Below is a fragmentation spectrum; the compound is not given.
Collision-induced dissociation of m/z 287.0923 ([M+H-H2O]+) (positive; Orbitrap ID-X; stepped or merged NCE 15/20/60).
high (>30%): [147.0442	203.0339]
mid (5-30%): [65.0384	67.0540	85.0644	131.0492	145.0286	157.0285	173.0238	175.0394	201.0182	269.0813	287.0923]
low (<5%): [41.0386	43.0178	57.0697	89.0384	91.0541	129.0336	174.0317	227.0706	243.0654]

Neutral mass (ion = [M+H-H2O]+): 287.0923 + 17.0033 = 304.0956 Da.
5 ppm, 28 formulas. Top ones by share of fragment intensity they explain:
C9H16N6O4S +0.7 ppm, 49%
C8H18ClFN4O5 +2.0 ppm, 45%
C16H16O6 +3.0 ppm, 90%
C14H18F2O3S +3.7 ppm, 88%
Formula C16H16O6 matches the most product ion signal (+3.0 ppm, 9 rings plus double bonds).
Which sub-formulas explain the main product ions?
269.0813 C16H13O4+, loss of water (H2O)
203.0339 C11H7O4+, loss of C5H8O
173.0238 C10H5O3+, loss of C6H10O2
85.0644 C5H9O+, loss of C11H6O4
67.0540 C5H7+, loss of C11H8O5
What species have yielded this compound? Skimmia laureola, Rhadinothamnus rudis and 9 more
Assigned: Heraclenol / C16H16O6 / CC(C)(O)C(O)COc1c2occc2cc2ccc(=O)oc12
A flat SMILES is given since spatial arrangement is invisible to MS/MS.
